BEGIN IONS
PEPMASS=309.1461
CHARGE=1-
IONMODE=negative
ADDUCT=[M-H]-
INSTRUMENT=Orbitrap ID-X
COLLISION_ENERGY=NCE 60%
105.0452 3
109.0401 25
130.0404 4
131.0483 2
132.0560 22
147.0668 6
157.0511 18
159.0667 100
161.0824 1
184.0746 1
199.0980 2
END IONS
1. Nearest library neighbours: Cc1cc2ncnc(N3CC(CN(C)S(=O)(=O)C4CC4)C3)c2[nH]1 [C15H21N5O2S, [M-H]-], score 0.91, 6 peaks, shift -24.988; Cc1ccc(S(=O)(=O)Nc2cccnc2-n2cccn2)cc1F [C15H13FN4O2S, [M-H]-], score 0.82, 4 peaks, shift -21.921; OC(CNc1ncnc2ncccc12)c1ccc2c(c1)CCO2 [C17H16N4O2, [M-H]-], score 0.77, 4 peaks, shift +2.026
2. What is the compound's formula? C16H18N6O
3. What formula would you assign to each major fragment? 159.0667 C8H7N4-; 132.0560 C7H6N3-; 109.0401 C5H5N2O-
4. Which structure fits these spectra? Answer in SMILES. Cc1ccc(=O)n(CC2CN(c3ncnc4cc(C)[nH]c34)C2)n1
